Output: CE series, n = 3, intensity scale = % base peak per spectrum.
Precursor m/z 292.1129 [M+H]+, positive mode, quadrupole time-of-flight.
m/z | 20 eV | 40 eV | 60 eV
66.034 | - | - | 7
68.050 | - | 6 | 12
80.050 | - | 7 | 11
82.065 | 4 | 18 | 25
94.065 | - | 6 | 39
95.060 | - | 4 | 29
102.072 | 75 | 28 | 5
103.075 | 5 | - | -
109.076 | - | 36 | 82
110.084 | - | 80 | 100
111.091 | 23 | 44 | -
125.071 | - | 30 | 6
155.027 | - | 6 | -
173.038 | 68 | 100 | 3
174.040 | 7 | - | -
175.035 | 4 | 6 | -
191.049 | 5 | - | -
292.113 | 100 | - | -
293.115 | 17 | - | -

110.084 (C6H10N2+) becomes the base peak at high energy, while 292.113 (C11H19FN3O3S+) holds that role at low energy.
Top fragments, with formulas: 173.038 C6H9N2O2S+; 111.091 C6H11N2+; 110.084 C6H10N2+; 109.076 C6H9N2+; 102.072 C5H9FN+; 95.060 C5H7N2+; 94.065 C6H8N+; 82.065 C5H8N+. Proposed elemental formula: C11H18FN3O3S. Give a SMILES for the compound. Cc1nn(C)c(C)c1S(=O)(=O)N1CC(F)CC1CO.
